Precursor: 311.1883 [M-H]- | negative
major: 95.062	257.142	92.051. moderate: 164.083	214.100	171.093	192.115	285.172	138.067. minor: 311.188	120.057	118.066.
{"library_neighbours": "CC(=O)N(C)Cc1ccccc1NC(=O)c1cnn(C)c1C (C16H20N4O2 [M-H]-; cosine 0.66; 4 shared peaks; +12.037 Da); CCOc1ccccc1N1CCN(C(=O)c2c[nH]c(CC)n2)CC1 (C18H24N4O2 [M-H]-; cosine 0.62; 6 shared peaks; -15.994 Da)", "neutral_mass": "312.1950", "formula": "C18H24N4O", "fragments": "285.172 C16H21N4O-; 257.142 C14H17N4O-; 192.115 C10H14N3O-; 171.093 C11H11N2-; 164.083 C8H10N3O-; 138.067 C6H8N3O-; 95.062 C5H7N2-; 92.051 C6H6N-", "groups": "amide; aniline nitrogen; benzene ring; piperazine; imidazole", "smiles": "CCC1CN(c2ccccc2)CCN1C(=O)c1nc(C)[nH]c1C", "name": "1-(2,5-dimethyl-1H-imidazole-4-carbonyl)-2-ethyl-4-phenylpiperazine", "instrument": "Bruker timsTOF Pro 2", "collision_energy": "40 eV", "ccs": "183.6"}
